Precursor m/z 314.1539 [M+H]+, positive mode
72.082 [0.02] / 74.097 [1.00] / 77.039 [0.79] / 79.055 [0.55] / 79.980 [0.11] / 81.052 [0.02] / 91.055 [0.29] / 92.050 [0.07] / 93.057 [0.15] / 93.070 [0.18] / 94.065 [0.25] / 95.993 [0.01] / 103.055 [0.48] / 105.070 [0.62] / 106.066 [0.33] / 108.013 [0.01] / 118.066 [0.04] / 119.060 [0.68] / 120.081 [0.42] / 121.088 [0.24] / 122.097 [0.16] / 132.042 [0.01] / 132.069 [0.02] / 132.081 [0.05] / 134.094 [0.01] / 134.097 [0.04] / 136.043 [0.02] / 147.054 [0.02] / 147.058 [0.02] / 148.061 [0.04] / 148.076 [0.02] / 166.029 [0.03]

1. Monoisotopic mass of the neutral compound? 313.1460
2. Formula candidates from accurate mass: C12H17F2N7O (+1.1 ppm), C14H23N3O3S (+2.0 ppm), C13H25ClFNO4 (+3.2 ppm), C19H20FNO2 (-3.8 ppm), C15H24NO4P (+7.4 ppm); 33 CHNOPSFCl formulas within 10 ppm
3. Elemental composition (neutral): C14H23N3O3S
4. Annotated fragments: 119.060 C7H7N2+, 77.039 C6H5+, 74.097 C4H12N+
5. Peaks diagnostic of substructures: 91.055 = benzyl/tropylium, 77.039 = phenyl
6. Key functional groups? amide; sulfonamide; benzene ring
7. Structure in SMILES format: CCc1cccc(NC(=O)CNS(=O)(=O)N(CC)CC)c1
8. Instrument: Bruker timsTOF Pro 2
9. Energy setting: 60 eV
10. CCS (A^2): 174.4
